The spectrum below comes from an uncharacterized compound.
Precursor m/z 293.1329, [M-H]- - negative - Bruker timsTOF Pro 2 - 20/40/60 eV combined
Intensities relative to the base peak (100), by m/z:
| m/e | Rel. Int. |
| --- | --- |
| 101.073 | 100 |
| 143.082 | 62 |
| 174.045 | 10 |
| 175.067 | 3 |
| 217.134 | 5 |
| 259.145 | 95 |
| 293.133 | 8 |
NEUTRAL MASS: 294.1402
FORMULA: C15H22N2O2S
SMILES: O=C(CSCc1cc(C)ccc1C)NCCNC(C)=O
